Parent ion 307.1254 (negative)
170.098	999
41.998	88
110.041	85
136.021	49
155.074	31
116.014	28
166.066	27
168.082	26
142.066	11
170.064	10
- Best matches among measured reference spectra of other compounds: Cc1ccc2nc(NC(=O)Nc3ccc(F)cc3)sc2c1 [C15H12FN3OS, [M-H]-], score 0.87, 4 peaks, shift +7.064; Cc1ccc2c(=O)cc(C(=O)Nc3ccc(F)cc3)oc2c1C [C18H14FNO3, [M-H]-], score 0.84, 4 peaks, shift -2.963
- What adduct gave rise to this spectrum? [M-H]-
- Neutral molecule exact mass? 308.1325
- Provide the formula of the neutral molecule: C19H17FN2O
- Anything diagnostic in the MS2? 41.998 = cyanate
- functional_groups: amide; benzene ring; pyridine; aryl fluoride
- Translate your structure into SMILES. CCc1nc2ccccc2c(C(=O)Nc2ccc(F)cc2)c1C
- MS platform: Orbitrap ID-X
- Energy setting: NCE 60%
